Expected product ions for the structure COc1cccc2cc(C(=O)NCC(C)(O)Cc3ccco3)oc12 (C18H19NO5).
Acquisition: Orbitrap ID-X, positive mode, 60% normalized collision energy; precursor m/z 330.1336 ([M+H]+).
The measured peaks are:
MAJOR, over 30% at m/z 175.039 [C10H7O3+], 93.070 [C7H9+], 81.033 [C5H5O+], 121.065 [C8H9O+], 91.054 [C7H7+].
MODERATE, 5 to 30% at m/z 95.049 [C6H7O+], 119.049 [C8H7O+], 53.038 [C4H5+], 77.038 [C6H5+], 117.033 [C8H5O+], 103.054 [C8H7+].
MINOR, up to 5% at m/z 55.018 [C3H3O+], 89.038 [C7H5+], 135.044 [C8H7O2+], 147.044 [C9H7O2+].
